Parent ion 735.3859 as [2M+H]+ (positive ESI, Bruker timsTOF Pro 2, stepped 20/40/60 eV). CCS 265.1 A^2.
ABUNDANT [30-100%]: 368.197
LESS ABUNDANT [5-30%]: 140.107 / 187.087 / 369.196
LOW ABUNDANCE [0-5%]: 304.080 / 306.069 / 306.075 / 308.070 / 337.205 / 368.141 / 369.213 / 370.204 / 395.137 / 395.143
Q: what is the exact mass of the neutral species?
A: 367.1896
Q: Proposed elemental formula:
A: C21H25N3O3
Q: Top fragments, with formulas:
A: 368.197 C21H26N3O3+; 187.087 C11H11N2O+; 140.107 C8H14NO+
Q: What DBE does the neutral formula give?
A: 11
Q: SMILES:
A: CC(=O)N1CCC(CCC(=O)Nc2cnccc2Oc2ccccc2)CC1
